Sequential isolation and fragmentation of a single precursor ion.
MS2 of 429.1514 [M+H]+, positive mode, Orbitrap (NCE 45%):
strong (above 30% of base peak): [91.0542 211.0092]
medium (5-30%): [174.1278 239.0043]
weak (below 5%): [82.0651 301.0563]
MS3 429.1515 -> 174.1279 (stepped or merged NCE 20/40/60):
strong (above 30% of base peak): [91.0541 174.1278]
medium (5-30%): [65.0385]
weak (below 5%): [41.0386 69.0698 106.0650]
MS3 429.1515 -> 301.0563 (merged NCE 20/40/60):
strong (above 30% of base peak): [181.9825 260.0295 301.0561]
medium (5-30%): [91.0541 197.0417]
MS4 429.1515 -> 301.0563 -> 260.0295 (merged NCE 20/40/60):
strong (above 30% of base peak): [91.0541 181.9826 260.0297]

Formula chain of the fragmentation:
C22H26ClN4OS+ -(C10H10ClN3OS)-> C12H16N+
{"formula": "C22H25ClN4OS", "smiles": "c1cc(Cl)c2nc(N(C)CC(=O)NC3CCN(Cc4ccccc4)CC3)sc2c1"}
